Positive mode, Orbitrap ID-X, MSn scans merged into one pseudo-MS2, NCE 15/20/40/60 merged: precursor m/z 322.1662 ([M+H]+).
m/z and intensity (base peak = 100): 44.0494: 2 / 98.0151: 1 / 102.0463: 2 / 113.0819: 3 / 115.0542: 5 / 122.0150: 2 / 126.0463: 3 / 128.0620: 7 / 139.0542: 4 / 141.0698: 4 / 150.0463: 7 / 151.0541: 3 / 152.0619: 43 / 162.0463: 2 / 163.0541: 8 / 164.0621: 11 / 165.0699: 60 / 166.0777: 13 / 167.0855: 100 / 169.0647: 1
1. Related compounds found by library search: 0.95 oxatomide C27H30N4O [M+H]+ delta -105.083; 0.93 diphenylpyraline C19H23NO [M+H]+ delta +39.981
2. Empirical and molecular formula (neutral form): C18H19N5O
3. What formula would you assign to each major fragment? 167.0855 C13H11+; 166.0777 C13H10+; 165.0699 C13H9+; 164.0621 C13H8+; 163.0541 C13H7+
4. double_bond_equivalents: 12
5. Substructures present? urea; benzene ring
6. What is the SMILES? O=C(NCCn1nccn1)NC(c1ccccc1)c1ccccc1
